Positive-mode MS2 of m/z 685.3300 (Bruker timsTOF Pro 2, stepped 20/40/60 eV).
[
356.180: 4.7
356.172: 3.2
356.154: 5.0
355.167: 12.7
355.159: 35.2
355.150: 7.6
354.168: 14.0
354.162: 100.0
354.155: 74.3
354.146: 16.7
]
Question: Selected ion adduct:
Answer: [2M+Na]+
Question: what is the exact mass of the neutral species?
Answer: 331.1696
Question: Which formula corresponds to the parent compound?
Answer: C18H22FN3O2
Question: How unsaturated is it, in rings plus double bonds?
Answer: 9
